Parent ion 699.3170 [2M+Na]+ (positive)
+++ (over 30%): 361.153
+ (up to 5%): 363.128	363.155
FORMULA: C20H22N2O3
PRECURSOR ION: C40H44N4NaO6+
FRAGMENTS: 361.153 C20H22N2NaO3+
RDBE: 11
INSTRUMENT: Bruker timsTOF Pro 2
COLLISION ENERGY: 60 eV
CCS: 252.5
